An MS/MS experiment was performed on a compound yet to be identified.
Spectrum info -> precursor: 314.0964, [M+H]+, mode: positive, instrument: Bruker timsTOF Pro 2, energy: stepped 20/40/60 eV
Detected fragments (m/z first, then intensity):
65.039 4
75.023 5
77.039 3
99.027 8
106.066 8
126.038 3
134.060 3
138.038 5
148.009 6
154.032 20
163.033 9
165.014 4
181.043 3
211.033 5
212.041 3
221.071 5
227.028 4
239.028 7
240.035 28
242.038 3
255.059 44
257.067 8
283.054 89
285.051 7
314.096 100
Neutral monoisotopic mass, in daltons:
313.0885
Proposed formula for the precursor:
C16H16N3O2S+
Main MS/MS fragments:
283.054 C15H11N2O2S+; 255.059 C14H11N2OS+; 240.035 C13H8N2OS+
How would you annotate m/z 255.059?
C14H11N2OS+
Neutral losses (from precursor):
CH5N (methylamine) to 283.054
Molecular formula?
C16H15N3O2S
Total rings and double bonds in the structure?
11
Which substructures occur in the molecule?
amide, benzene ring, thiophene, pyrimidine
Putative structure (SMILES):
c12ncnc(Oc3cccc(C(=O)NC)c3)c1cc(CC)s2
